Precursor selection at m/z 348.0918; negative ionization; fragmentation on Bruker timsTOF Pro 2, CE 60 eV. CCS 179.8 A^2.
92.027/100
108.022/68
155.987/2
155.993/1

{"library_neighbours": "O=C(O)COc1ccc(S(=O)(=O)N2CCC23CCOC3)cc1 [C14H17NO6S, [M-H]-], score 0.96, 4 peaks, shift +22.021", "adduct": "[M-H]-", "formula": "C17H19NO5S", "fragments": "92.027 C6H4O-", "rdbe": "9", "groups": "carboxylic acid, aniline nitrogen, sulfonamide, benzene ring", "smiles": "Cc1cc(C)cc(N(C)S(=O)(=O)c2ccc(OCC(=O)O)cc2)c1"}
